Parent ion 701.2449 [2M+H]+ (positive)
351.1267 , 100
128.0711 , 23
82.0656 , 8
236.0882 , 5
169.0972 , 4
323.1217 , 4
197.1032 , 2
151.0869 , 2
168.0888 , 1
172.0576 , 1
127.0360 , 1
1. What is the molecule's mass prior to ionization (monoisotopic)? 350.1190
2. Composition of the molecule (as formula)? C16H16F2N4O3
3. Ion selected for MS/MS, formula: C32H33F4N8O6+
4. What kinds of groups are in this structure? carboxylic acid, amide, benzene ring, aryl fluoride
5. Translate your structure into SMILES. c1cnnn1C1CC(C(=O)O)CC1NC(=O)Cc1cccc(F)c1F
6. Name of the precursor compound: (3R,4S)-3-[2-(2,3-difluorophenyl)acetamido]-4-(1H-1,2,3-triazol-1-yl)cyclopentane-1-carboxylic acid
7. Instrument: Bruker timsTOF Pro 2
8. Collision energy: stepped 20/40/60 eV
9. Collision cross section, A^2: 233.0
